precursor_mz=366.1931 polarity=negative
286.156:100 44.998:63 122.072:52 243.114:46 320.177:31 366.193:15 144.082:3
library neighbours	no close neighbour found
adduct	[M-H]-
formula	C20H25N5O2
rdbe	11
smiles	O=C(NCc1ccc(C(=O)N2CCCCC2)cc1)N1CCn2cncc2C1
instrument	Orbitrap ID-X
collision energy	20% (normalized)
